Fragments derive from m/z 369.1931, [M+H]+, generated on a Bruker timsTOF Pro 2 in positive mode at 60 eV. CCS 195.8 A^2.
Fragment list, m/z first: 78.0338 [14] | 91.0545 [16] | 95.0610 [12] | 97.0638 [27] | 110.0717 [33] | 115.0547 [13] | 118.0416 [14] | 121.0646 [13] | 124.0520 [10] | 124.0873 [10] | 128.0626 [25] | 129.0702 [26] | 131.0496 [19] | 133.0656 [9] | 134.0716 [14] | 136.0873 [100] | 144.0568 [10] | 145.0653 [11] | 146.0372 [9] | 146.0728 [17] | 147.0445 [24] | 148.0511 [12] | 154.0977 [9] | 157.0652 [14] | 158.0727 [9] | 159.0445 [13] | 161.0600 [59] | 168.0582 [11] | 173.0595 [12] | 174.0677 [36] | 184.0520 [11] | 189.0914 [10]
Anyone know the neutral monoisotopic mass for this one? 368.1848. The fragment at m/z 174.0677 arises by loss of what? C11H17NO2. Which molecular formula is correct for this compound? C20H24N4O3. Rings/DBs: 11. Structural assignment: COc1ccc2c(c1)C1(CCO2)CC1C(=O)NC1CCc2nc(C)nn2C1.
